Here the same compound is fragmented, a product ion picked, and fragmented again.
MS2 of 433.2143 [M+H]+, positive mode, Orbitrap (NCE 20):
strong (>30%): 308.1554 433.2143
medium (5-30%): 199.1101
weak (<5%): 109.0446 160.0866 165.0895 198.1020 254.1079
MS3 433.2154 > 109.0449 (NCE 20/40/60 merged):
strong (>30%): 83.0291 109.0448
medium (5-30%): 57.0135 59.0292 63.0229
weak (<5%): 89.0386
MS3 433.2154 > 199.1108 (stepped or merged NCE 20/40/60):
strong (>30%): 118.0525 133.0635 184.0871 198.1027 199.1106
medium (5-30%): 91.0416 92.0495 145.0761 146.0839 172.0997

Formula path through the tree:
C24H26FN6O+ -(C17H20N6O)-> C7H6F+
1. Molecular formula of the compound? C24H25FN6O
2. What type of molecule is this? Benzimidazoles
3. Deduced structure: c12ccccc1n(Cc1ccc(F)cc1)c(N1CCC(N(C)c3nccc(=O)[nH]3)CC1)n2
4. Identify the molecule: Mizolastine
